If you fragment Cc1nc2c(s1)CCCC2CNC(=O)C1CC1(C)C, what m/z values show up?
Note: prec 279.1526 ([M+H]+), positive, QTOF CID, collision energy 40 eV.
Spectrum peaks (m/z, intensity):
peak_mz: 166.069; ab: 1.000; ion: C9H12NS+
peak_mz: 97.065; ab: 0.402; ion: C6H9O+
peak_mz: 125.042; ab: 0.206; ion: C7H9S+
peak_mz: 183.096; ab: 0.204; ion: C9H15N2S+
peak_mz: 154.069; ab: 0.156; ion: C8H12NS+
peak_mz: 91.055; ab: 0.088
peak_mz: 97.011; ab: 0.041; ion: C5H5S+
peak_mz: 79.055; ab: 0.030; ion: C6H7+
Collision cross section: 165.4
